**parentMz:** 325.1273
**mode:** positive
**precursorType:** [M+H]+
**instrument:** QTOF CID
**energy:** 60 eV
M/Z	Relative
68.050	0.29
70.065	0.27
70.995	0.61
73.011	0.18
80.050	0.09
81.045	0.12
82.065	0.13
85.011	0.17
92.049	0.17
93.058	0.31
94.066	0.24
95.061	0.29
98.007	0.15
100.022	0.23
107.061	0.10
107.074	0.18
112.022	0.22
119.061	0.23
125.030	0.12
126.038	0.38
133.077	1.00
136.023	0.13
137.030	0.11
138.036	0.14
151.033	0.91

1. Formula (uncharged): C13H20N6S2
2. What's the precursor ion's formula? C13H21N6S2+
3. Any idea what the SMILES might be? CC(C)n1c(N)nnc1SCc1csc(N(C)C2CC2)n1
4. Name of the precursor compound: 5-[({2-[cyclopropyl(methyl)amino]-1,3-thiazol-4-yl}methyl)sulfanyl]-4-(propan-2-yl)-4H-1,2,4-triazol-3-amine
